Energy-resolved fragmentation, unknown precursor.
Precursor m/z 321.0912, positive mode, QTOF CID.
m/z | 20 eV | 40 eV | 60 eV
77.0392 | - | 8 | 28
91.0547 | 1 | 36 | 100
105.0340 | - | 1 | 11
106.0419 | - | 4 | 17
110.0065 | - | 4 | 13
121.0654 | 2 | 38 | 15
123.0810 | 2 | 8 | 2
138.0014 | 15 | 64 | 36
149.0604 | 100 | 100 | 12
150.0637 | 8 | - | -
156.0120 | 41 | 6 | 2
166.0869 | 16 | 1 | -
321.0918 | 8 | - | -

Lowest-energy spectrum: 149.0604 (C9H9O2+) on top. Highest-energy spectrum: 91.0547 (C7H7+) on top.
Fragmented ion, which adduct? [M+H]+. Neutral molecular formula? C15H16N2O4S. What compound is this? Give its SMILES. COc1cc(C(=O)NCCc2nc(C(=O)O)cs2)ccc1C. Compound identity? 2-{2-[(3-methoxy-4-methylphenyl)formamido]ethyl}-1,3-thiazole-4-carboxylic acid.
